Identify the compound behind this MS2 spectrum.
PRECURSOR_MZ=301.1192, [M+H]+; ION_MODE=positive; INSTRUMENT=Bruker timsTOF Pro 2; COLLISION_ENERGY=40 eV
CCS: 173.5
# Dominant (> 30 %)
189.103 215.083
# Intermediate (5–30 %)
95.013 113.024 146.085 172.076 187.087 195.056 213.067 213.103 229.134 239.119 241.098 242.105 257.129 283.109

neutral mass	300.1110
precursor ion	C16H17N2O4+
fragments	215.083 C12H11N2O2+; 213.067 C12H9N2O2+; 189.103 C11H13N2O+
neutral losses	C4H8O2 (C4H8O2) to 213.067
formula	C16H16N2O4
rdbe	10
groups	carboxylic acid, amide, benzene ring
smiles	n1c(-c2cccc(NC(=O)C3(C(=O)O)CC3)c2)oc(C)c1C
